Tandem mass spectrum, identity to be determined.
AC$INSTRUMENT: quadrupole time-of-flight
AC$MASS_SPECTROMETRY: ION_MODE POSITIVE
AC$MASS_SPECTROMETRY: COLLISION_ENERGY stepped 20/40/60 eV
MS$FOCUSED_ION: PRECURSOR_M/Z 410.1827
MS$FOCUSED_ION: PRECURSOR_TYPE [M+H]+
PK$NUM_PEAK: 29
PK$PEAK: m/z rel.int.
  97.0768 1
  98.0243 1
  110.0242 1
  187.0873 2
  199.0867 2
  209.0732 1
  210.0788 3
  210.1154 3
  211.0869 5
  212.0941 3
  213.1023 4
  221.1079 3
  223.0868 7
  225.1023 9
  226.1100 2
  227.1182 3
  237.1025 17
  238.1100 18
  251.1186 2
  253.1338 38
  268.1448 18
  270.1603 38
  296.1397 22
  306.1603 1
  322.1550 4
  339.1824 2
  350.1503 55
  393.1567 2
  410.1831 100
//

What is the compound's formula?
C21H23N5O4
Predicted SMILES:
COc1ccccc1-c1ccnc(C2CCN(C(=O)CC3NC(=O)NC3=O)CC2)n1
